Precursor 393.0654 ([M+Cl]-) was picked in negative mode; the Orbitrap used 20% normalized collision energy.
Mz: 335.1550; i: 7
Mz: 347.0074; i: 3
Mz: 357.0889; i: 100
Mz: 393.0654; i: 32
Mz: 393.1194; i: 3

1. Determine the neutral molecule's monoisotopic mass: 358.0963
2. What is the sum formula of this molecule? C16H17F3N2O2S
3. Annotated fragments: 357.0889 C16H16F3N2O2S-
4. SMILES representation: c1ccsc1C(CCO)CCNC(=O)c1ccc(C(F)(F)F)nc1
